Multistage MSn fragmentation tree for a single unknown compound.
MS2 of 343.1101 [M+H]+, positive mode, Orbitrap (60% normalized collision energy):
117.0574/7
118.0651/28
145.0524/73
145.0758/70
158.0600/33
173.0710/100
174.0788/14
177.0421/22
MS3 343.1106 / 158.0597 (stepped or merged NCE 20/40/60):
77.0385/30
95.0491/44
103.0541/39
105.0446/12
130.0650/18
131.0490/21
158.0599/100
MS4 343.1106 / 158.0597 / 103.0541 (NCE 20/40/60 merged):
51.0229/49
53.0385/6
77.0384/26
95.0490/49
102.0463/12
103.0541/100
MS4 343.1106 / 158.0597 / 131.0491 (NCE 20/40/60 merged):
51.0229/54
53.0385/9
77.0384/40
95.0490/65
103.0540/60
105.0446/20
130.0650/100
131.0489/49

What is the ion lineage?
C18H19N2O3S+, minus C8H11NO2S gives C10H8NO+, minus C2HNO gives C8H7+
C18H19N2O3S+, minus C8H11NO2S gives C10H8NO+, minus CHN gives C9H7O+
FORMULA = C18H18N2O3S
SMILES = Cc1ccc(C)c(S(=O)(=O)NCc2ccc(-c3ccco3)nc2)c1
